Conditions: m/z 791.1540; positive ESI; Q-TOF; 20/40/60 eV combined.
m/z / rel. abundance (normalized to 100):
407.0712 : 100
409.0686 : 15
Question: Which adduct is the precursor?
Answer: [2M+Na]+
Question: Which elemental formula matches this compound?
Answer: C16H20N2O5S2
